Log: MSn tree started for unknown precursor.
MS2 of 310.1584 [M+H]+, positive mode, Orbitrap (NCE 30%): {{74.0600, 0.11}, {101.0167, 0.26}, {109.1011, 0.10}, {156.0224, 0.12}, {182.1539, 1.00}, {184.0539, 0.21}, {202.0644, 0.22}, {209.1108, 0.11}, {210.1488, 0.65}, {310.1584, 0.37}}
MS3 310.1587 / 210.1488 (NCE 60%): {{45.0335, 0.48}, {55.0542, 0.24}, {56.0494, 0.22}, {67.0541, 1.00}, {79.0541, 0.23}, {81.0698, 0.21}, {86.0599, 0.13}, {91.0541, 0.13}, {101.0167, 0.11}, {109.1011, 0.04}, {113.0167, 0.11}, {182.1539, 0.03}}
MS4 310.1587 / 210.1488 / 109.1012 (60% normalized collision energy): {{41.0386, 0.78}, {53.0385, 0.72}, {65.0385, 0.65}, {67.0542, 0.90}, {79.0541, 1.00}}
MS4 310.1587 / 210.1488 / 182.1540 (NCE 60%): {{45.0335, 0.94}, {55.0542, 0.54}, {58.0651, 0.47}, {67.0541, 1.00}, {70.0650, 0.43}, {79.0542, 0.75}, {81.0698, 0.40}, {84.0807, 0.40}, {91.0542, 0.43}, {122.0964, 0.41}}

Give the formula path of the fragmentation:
C15H24N3O2S+, minus C3H4N2S gives C12H20NO2+, minus C4H7NO2 gives C8H13+
C15H24N3O2S+, minus C3H4N2S gives C12H20NO2+, minus CO gives C11H20NO+
What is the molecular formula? C15H23N3O2S
Candidate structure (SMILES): O=C(CN1CCOC2(CCCCCC2)C1)Nc1nccs1
